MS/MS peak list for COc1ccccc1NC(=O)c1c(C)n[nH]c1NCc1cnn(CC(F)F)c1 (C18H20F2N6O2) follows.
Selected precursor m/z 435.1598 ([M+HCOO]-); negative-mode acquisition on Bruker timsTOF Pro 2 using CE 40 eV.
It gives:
mz:
389.1538 309.1112 266.0869 257.1062 246.0790 244.0969 240.1063 230.0826 226.0736 213.0776 200.0583 199.0620 185.0465 171.0326 122.0351 96.0572
INTENSITY:
28 18 19 34 9 96 12 7 23 60 24 13 100 8 8 6
ion:
[C18H19F2N6O2-] - [C11H10F2N5O-] - - - [C10H12F2N5-] - [C11H8N5O-] [C11H9N4O-] [C9H6N5O-] [C10H7N4O-] [C9H5N4O-] - [C5H4N3O-] [C4H6N3-]
CCS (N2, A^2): 269.2
